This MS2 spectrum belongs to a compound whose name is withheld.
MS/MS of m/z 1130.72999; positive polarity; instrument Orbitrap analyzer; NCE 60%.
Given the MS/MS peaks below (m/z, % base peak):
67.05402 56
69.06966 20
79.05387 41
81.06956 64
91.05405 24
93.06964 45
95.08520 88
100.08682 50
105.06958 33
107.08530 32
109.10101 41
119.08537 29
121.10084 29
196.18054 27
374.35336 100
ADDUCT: [M+H]+
FORMULA: C58H103N3O18
GROUPS: carboxylic acid; ester; lactone; alcohol; guanidine
SMILES: CN=C(N)NCCCCCC=C(C)CC(C)C1OC(=O)C(C)C(O)C=CC(C)C(O)CC(O)C(C)C(O)CCC(C)C(O)CC2(O)OC(CC(OC(=O)CC(=O)O)CC(O)CC(O)C(C)C(O)C(C)=CCCC1C)CC(O)C2O
NAME: Guanidylfungin A
REPORTED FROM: Streptomyces hygroscopicus
